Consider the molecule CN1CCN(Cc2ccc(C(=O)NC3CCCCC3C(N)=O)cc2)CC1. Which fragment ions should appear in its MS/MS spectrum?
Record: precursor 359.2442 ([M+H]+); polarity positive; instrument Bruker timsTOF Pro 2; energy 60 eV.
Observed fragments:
mz,intensity,formula
106.0658,100,C7H8N+
91.0548,47,C7H7+
132.0453,25,C8H6NO+
118.0419,21,
196.1133,20,C14H14N+
134.0610,18,C8H8NO+
90.0467,14,C7H6+
105.0705,14,
79.0548,8,C6H7+
186.1287,8,C13H16N+
96.0816,7,C6H10N+
81.0707,7,C6H9+
124.0767,7,C7H10NO+
77.0393,6,C6H5+
170.0985,5,C12H12N+
169.0895,5,C12H11N+
89.0389,5,C7H5+
169.1027,5,
129.0703,4,C10H9+
143.0860,4,C11H11+
Collision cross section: 199.2
